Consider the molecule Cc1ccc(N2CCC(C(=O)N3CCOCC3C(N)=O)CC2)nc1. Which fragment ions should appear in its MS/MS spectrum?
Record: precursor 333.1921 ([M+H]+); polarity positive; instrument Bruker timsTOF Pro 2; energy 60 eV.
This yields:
92.049 36 <C6H6N+>
109.076 10 <C6H9N2+>
121.076 100 <C7H9N2+>
133.077 8 <C8H9N2+>
147.092 32 <C9H11N2+>
159.093 9 <C10H11N2+>
173.108 11 <C11H13N2+>
175.123 9 <C11H15N2+>
